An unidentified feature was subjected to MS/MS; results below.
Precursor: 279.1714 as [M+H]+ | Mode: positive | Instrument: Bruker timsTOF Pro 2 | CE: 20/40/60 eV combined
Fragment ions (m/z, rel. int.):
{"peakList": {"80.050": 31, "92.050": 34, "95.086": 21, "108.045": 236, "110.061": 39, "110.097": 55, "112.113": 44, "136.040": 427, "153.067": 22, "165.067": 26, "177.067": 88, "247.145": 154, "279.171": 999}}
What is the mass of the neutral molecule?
278.1630
Assign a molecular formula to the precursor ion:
C15H23N2O3+
Top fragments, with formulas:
247.145 C14H19N2O2+; 136.040 C7H6NO2+; 108.045 C6H6NO+
Loss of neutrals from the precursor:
CH4O (methanol) to 247.145
Formula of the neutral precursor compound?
C15H22N2O3
Detected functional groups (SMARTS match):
amide, phenol, methoxy, pyridine
Annotation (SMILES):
COCC1CCCN(C(=O)c2cc(C)nc(O)c2)CC1
Which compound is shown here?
4-[4-(methoxymethyl)azepane-1-carbonyl]-6-methylpyridin-2-ol
